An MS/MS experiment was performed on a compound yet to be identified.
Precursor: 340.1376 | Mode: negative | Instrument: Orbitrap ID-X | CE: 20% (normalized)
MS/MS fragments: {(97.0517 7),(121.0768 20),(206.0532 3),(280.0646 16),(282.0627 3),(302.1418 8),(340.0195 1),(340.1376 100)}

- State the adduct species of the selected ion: [M-H]-
- State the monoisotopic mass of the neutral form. 341.1452
- Formula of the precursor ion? C18H16F2N5-
- Which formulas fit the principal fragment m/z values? 302.1418 C18H16N5-; 206.0532 C10H6F2N3-; 121.0768 C7H9N2-
- The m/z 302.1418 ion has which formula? C18H16N5-
- How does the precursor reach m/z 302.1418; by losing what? F2
- Which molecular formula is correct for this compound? C18H17F2N5
- Rings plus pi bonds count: 12
- Contained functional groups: benzene ring, piperidine, imidazole, aryl fluoride
- Elucidated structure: Fc1cccc(F)c1-c1ccc(N2CCC(c3ncc[nH]3)CC2)nn1
